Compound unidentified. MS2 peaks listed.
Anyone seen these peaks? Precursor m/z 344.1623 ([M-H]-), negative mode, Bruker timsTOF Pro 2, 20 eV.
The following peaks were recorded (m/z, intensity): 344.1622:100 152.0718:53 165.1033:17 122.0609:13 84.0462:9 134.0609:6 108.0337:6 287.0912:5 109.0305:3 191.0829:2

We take [M-H]-, so the intact neutral weighs 344.1623 + 1.0073 = 345.1696 Da.
Exam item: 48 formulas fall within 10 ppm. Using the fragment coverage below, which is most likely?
C11H23N9O2S +0.1 ppm, 100%
C18H23N3O4 +2.1 ppm, 100%
C13H24ClN7O2 +4.6 ppm, 100%
C11H20FN9O3 +6.6 ppm, 100%
Fragment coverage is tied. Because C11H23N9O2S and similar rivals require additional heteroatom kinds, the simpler C18H23N3O4 is chosen (+2.1 ppm; RDBE 9).
Candidate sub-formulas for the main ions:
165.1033 C9H13N2O-, loss of C9H9NO3
152.0718 C8H10NO2-, loss of C10H12N2O2
134.0609 C8H8NO-, loss of C10H14N2O3
122.0609 C7H8NO-, loss of C11H14N2O3
84.0462 C4H6NO-, loss of C14H16N2O3
Answer: C18H23N3O4, C1CN(C(=O)Nc2ccc(OCC(C)C)nc2)CC(c2ccco2)O1
